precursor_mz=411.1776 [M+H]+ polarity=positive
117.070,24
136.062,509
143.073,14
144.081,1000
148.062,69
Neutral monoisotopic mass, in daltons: 410.1703. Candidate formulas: C20H22N6O4 (+0.2 ppm), C18H30ClF2N2O2P (+0.4 ppm), C18H24F2N6OS (+0.7 ppm), C13H28F2N2O10 (-2.1 ppm), C23H26F4S (+2.9 ppm); 68 CHNOPSFCl formulas within 5 ppm. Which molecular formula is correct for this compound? C20H22N6O4. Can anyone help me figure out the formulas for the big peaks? 148.062 C6H6N5+; 144.081 C10H10N+; 136.062 C5H6N5+. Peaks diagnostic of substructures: 136.062 = protonated adenine. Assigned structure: OCC1OC(n2cnc3c(NCCc4c[nH]c5ccccc45)ncnc32)C(O)C1O. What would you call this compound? A2AR-agonist-1. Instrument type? Orbitrap ID-X. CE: NCE 60.
